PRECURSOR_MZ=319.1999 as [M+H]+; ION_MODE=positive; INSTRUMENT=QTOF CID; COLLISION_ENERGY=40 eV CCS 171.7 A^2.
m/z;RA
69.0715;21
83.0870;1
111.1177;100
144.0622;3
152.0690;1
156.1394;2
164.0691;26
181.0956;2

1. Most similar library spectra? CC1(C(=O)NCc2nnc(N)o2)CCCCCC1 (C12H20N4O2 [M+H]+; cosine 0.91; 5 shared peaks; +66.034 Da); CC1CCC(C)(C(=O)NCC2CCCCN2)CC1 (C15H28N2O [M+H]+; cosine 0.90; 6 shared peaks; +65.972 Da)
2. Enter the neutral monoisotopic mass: 318.1919
3. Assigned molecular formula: C16H25F3N2O
4. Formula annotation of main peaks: 164.0691 C7H9F3N+, 111.1177 C8H15+, 69.0715 C5H9+
5. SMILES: CC(C)(C(=O)NCC12CNCC1(C(F)(F)F)C2)C1CCCC1
